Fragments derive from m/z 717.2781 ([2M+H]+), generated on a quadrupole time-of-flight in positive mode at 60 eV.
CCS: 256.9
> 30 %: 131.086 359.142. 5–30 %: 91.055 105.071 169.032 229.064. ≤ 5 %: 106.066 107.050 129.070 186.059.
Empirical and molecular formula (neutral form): C19H22N2O3S. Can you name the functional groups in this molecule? sulfone, urea, benzene ring. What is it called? 1-[(4-methanesulfonylphenyl)methyl]-3-(3-phenylcyclobutyl)urea. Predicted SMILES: CS(=O)(=O)c1ccc(CNC(=O)NC2CC(c3ccccc3)C2)cc1.
